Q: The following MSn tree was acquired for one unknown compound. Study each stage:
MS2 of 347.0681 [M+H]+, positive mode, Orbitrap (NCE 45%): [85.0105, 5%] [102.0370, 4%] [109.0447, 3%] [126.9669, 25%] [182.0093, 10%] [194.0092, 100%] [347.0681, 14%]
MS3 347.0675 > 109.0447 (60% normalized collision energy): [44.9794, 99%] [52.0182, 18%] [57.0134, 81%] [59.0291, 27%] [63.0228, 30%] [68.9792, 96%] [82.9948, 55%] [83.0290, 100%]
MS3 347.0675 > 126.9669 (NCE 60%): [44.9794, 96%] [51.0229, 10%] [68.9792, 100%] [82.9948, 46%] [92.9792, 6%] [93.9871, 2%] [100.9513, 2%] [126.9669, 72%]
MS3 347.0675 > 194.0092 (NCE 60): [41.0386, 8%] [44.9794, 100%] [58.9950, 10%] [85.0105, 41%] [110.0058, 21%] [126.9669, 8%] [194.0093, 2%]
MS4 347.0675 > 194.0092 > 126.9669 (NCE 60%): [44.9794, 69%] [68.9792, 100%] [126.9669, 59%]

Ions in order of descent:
C17H16FN2OS2+ -(C10H10N2OS2)-> C7H6F+
C17H16FN2OS2+ -(C8H8FNO)-> C9H8NS2+
Q: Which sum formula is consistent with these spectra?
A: C17H15FN2OS2
Q: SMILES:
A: Cc1nc(-c2cccs2)sc1CNC(=O)Cc1ccccc1F
